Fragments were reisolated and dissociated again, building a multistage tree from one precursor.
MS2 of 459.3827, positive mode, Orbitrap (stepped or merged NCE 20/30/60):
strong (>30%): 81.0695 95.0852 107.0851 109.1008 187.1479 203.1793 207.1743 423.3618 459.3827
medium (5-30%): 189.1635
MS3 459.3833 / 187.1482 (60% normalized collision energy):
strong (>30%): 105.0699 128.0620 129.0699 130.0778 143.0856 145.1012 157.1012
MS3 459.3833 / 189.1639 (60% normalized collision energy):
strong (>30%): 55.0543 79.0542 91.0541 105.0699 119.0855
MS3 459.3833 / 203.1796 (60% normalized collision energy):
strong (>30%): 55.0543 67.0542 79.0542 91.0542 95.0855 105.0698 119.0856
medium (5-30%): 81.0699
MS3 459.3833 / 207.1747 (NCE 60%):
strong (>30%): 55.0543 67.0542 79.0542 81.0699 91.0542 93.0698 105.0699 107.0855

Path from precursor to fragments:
C30H51O3+, minus C16H32O3 gives C14H19+
C30H51O3+, minus C16H30O3 gives C14H21+
C30H51O3+, minus C15H28O3 gives C15H23+
C30H51O3+, minus C16H28O2 gives C14H23O+
Adduct: [M+H-H2O]+
Formula: C30H52O4
Class: Prenol lipids / Triterpenoids
Smiles: CC(O)(CCC=C(C)C)C1CCC2(C)C1C(O)CC1C3(C)CCC(O)C(C)(C)C3C(O)CC12C
Name: Protopanaxatriol
Main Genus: Panax
